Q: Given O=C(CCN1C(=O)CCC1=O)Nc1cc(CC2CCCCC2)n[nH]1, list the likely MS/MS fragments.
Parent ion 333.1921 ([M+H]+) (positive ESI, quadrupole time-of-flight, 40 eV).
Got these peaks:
Ion m/z:
84.0561; 112.0395; 126.0553; 154.0504; 180.1501; 216.1502; 234.1615
relative abundance:
28; 62; 121; 266; 999; 265; 35
annotation:
C3H6N3+; C5H6NO2+; C6H8NO2+; C7H8NO3+; C10H18N3+; C13H18N3+; C13H20N3O+
